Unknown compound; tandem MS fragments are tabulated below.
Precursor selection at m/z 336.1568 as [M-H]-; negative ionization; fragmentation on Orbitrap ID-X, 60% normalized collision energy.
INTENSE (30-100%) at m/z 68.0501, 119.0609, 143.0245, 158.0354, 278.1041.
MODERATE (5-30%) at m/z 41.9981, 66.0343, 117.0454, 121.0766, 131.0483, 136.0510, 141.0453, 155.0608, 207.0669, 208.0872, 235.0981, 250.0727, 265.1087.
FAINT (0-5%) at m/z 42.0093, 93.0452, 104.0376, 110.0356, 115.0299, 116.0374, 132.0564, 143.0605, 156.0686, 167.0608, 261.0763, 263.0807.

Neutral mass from [M-H]-: 336.1568 + 1.0073 = 337.1641 Da.
19 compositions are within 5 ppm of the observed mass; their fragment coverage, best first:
C17H19N7O -3.1 ppm, 100%
C17H24FN3OS +4.9 ppm, 71%
C16H23N3O5 +0.9 ppm, 70%
C12H19F4N7 +0.8 ppm, 46%
C17H19N7O is favoured by the fragmentation data (-3.1 ppm; RDBE 12).
So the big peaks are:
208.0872 C13H10N3-, loss of C4H8N4O
136.0510 C6H6N3O-, loss of C11H12N4
132.0564 C7H6N3-, loss of C10H12N4O
131.0483 C7H5N3-, loss of C10H13N4O
121.0766 C7H9N2-, loss of C10H9N5O
119.0609 C7H7N2-, loss of C10H11N5O
117.0454 C7H5N2-, loss of C10H13N5O
110.0356 C4H4N3O-, loss of C13H14N4
41.9981 CNO-, loss of C16H18N6; cyanate
Substructures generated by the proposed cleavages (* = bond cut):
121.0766 *c1cnc2n1CCCC2
119.0609 *c1cnc2n1CCCC2
Final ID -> n1nnn(CC)c1-c1cccc(NC(=O)c2cnc3n2CCCC3)c1 | C17H19N7O
